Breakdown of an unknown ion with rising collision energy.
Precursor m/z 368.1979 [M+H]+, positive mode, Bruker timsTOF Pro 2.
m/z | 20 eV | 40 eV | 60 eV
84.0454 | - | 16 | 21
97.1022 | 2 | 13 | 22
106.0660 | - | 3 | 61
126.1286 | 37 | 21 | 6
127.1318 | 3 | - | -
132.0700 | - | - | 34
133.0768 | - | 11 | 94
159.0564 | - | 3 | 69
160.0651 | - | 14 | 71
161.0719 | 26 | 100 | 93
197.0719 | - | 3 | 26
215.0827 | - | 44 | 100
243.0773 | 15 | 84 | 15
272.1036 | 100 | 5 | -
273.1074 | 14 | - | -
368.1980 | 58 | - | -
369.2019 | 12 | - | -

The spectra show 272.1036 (C14H14N3O3+) as the strongest signal at low energy, with 215.0827 (C12H11N2O2+) taking its place at high energy.
Formula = C21H25N3O3
Smiles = CC1CCC(N2CC(C(=O)Nc3ccc(-c4cnco4)cc3)CC2=O)CC1
